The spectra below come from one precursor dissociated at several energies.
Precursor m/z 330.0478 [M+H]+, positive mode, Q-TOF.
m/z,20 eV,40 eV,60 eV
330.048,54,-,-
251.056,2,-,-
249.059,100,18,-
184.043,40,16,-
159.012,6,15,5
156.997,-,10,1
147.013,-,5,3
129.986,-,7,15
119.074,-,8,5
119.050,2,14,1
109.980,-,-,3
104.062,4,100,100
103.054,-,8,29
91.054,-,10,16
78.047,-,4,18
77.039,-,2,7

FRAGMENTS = 249.059 C13H11ClFN2+; 184.043 C8H10NO2S+; 159.012 C6H5ClFN2+; 156.997 C6H3ClFN2+; 129.986 C5H2ClFN+; 103.054 C8H7+; 91.054 C7H7+
FORMULA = C13H13ClFN3O2S
SMILES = NS(=O)(=O)Cc1ccc(CNc2ncc(Cl)cc2F)cc1
